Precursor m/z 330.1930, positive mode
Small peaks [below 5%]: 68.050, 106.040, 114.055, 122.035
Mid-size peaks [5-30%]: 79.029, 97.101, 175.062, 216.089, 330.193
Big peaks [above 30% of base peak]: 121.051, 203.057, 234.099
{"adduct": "[M+H]+", "neutral_mass": "329.1852", "formula": "C17H23N5O2", "groups": "amide; pyrimidine", "smiles": "CC1CCCCC1N(C)C(=O)CCc1nc(-c2ncccn2)no1", "name": "N-methyl-N-(2-methylcyclohexyl)-3-[3-(pyrimidin-2-yl)-1,2,4-oxadiazol-5-yl]propanamide", "instrument": "Bruker timsTOF Pro 2", "collision_energy": "20/40/60 eV combined", "ccs": "182.2"}
